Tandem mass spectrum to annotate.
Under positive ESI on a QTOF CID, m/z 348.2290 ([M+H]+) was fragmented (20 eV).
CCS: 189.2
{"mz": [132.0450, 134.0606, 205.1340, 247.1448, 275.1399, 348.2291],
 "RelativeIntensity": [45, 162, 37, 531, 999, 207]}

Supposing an [M+H]+ ion, M works out to 348.2290 - 1.0073 = 347.2217 Da.
Filtering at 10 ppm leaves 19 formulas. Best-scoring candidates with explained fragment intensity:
C12H29N9OS +0.4 ppm, 86%
C19H29N3O3 +2.4 ppm, 100%
C9H27F2N9O3 +3.5 ppm, 86%
Top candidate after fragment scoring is C19H29N3O3 at +2.4 ppm with RDBE 7.
Subformula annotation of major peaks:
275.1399 C15H19N2O3+, loss of diethylamine (C4H11N)
247.1448 C14H19N2O2+, loss of C5H11NO
205.1340 C12H17N2O+, loss of C7H13NO2
134.0606 C8H8NO+, loss of C11H22N2O2
132.0450 C8H6NO+, loss of C11H24N2O2
Fragment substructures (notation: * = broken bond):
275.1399 *C(=O)c1ccccc1NCC(=O)N1CC(C)OC(C)C1
247.1448 *c1ccccc1NCC(=O)N1CC(C)OC(C)C1
205.1340 *CNc1ccccc1C(=O)N(CC)CC
Our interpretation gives 2-{[2-(2,6-dimethylmorpholin-4-yl)-2-oxoethyl]amino}-N,N-diethylbenzamide (C19H29N3O3): CCN(CC)C(=O)c1ccccc1NCC(=O)N1CC(C)OC(C)C1
